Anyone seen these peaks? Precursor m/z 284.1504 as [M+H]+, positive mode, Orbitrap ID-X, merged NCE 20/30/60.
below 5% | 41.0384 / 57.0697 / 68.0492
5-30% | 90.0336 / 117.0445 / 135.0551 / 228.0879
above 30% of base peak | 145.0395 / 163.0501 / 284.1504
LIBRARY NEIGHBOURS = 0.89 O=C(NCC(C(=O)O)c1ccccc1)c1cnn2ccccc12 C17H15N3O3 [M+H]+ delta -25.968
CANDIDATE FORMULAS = C11H22FNO6 (0.0 ppm), C15H17N5O (-0.7 ppm), C7H19ClFN9 (-1.7 ppm), C12H26FNOS2 (-3.0 ppm); 9 CHNOPSFCl formulas within 5 ppm
FORMULA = C15H17N5O
DIAGNOSTIC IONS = 57.0697 = butyl cation
SMILES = CC(C)Cn1cc(NC(=O)c2ncn3ccccc23)cn1
